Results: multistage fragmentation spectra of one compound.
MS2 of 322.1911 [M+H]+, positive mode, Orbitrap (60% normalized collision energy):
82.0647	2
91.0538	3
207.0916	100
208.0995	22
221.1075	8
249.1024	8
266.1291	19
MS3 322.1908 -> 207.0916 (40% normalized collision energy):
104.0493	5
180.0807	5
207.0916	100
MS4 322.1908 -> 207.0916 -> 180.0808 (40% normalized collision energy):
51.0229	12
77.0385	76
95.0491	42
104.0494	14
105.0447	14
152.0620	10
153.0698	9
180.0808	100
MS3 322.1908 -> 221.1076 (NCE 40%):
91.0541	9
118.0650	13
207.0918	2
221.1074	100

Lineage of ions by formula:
C20H24N3O+ -(C6H13NO)-> C14H11N2+ -(CHN)-> C13H10N+
C20H24N3O+ -(C5H11NO)-> C15H13N2+
Question: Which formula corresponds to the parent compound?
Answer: C20H23N3O
Question: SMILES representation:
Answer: CC(C)(C)NC(=O)CCc1ccc2nc(-c3ccccc3)[nH]c2c1
